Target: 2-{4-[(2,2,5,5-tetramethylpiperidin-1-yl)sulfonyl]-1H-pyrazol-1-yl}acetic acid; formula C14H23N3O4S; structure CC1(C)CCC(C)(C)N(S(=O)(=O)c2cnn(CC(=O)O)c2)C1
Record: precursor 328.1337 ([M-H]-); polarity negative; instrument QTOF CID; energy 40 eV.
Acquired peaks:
mz,intensity
63.963,15
64.971,9
79.030,11
95.026,2
142.992,97
193.170,3
204.107,100
257.133,6
284.146,3
